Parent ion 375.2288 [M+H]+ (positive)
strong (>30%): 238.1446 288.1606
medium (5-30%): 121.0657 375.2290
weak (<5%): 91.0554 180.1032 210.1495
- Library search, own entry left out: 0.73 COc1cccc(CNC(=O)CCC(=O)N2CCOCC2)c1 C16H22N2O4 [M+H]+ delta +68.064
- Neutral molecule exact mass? 374.2206
- What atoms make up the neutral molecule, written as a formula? C21H30N2O4
- What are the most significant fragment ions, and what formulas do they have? 288.1606 C17H22NO3+; 238.1446 C13H20NO3+; 121.0657 C8H9O+
- Please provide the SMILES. COc1ccccc1CNC(=O)CC1(CC(=O)N2CCOCC2)CCCC1
- Instrument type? Bruker timsTOF Pro 2
- CE: 20 eV
- CCS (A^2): 191.9
